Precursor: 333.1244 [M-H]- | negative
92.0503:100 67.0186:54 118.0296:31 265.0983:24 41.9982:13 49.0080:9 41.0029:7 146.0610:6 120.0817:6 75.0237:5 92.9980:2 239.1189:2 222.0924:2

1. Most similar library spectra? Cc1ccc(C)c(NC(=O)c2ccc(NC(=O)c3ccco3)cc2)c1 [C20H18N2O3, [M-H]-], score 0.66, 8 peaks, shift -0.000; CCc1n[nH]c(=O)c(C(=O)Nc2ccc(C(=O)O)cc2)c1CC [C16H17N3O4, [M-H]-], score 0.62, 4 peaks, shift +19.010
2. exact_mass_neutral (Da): 334.1317
3. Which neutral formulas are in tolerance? C20H18N2O3 (-0.2 ppm), C8H18F4N8S (+1.6 ppm), C14H19N6O2P (+2.9 ppm); 29 CHNOPSFCl formulas within 5 ppm
4. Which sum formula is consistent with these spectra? C20H18N2O3
5. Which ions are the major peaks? 118.0296 C7H4NO-, 92.0503 C6H6N-, 67.0186 C4H3O-
6. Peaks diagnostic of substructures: 41.9982 = cyanate
7. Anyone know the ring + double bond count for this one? 13
8. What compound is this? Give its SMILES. N(C(=O)c1ccco1)c1ccc(C(=O)Nc2cc(C)cc(C)c2)cc1
9. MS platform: Orbitrap ID-X
10. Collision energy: NCE 60
